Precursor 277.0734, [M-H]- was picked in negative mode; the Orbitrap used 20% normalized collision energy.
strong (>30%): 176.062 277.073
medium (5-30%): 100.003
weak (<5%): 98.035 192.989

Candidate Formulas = C10H13F3N4S (-2.2 ppm), C12H11FN4O3 (-3.0 ppm), C13H15N2O3P (-4.9 ppm); 19 CHNOPSFCl formulas within 5 ppm
Formula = C12H11FN4O3
Smiles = Cc1nc(C(=O)NCC(=O)O)nn1-c1ccc(F)cc1
